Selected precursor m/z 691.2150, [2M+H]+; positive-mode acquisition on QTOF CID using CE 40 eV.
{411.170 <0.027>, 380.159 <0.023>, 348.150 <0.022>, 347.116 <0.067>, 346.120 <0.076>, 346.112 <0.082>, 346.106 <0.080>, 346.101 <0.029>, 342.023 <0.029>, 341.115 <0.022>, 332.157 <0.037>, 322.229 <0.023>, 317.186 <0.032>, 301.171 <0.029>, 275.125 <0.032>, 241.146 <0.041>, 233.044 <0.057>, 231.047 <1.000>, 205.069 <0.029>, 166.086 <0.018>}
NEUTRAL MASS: 345.1035
FORMULA: C18H19NO4S
FRAGMENTS: 346.112 C18H20NO4S+, 231.047 C13H11O2S+
SMILES: COc1ccc(-c2cc(C(=O)N3CCCC3C(=O)O)sc2C)cc1
NAME: (2R)-1-[4-(4-methoxyphenyl)-5-methylthiophene-2-carbonyl]pyrrolidine-2-carboxylic acid
